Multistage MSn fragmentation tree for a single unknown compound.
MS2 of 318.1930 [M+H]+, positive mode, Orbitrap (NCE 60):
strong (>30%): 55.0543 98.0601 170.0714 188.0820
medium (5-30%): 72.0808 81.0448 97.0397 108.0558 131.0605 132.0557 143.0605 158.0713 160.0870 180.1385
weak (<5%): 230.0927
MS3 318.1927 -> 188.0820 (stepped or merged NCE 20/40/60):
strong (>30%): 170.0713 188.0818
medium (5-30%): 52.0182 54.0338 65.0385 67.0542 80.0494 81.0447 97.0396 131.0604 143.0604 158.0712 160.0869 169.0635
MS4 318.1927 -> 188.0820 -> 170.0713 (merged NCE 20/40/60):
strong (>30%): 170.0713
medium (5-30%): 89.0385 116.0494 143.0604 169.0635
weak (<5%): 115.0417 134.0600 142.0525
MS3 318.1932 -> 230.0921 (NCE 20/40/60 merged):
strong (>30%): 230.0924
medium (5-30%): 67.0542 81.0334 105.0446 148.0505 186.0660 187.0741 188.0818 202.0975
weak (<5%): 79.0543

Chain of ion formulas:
C16H24N5O2+ -(C6H14N2O)-> C10H10N3O+ -(H2O)-> C10H8N3+
C16H24N5O2+ -(C4H12N2)-> C12H12N3O2+
Neutral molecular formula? C16H23N5O2. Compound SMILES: NC(=O)c1nccnc1N1CCC(CC(=O)N2CCCC2)CC1.
